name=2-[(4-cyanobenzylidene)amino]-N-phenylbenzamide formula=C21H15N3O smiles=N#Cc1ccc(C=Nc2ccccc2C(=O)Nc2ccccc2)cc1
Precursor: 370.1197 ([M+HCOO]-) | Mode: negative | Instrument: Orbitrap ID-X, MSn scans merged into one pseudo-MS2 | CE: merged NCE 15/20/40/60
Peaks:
large: m/z 102.0348 [C7H4N-] 232.0640 [C15H8N2O-] 324.1129 [C21H14N3O-]
medium: m/z 92.0505 [C6H6N-] 211.0874 221.0713 [C14H9N2O-]
small: m/z 44.9976 145.0406 [C8H5N2O-]
